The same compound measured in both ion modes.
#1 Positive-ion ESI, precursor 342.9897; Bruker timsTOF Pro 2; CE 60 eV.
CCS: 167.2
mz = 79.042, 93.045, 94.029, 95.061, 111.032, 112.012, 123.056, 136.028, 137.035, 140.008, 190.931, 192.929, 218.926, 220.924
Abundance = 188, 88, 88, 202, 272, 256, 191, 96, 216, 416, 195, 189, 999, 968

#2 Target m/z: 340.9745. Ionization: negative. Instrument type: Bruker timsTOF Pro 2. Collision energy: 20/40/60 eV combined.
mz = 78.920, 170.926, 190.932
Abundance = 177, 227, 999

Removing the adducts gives 341.9824 from 342.9897 as [M+H]+; 341.9818 from 340.9745 as [M-H]-.
formula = C13H9BrF2N2O2
fragments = from the [M+H]+ precursor, 218.926 C7H2BrF2O+; 140.008 C7H2F2O+; 137.035 C6H5N2O2+; 112.012 C6H2F2+; 95.061 C5H7N2+
smiles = c1(C(=O)Nc2cnccc2OC)c(F)cc(Br)cc1F
